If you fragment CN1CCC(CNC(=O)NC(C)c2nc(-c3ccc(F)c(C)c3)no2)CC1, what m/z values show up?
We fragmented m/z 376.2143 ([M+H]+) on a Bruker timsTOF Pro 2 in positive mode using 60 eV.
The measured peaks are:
peak_mz = [112.113,155.119,110.097,151.068,177.047,109.046,82.066,83.074,98.097,136.057,84.082,81.071,70.066,149.051];
rel_int = [999,733,86,82,75,74,58,46,46,41,39,28,24,24];
annotation = ["C7H14N+","C8H15N2O+","C7H12N+","C8H8FN2+","C9H6FN2O+","C7H6F+","C5H8N+","C5H9N+","C6H12N+","","C5H10N+","C6H9+","C4H8N+","C8H6FN2+"]
